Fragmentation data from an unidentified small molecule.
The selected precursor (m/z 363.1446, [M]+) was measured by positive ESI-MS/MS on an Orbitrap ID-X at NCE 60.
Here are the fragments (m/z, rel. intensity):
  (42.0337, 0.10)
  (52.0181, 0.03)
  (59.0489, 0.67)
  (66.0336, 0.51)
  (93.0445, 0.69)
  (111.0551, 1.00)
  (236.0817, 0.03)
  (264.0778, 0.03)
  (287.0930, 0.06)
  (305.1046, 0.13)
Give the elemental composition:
C20H19N4O3+
Functional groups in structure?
ketone, methoxy, benzene ring, imidazole
What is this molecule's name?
Sepantronium
Propose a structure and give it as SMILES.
COCCn1c2c([n+](Cc3cnccn3)c1C)C(=O)c1ccccc1C2=O
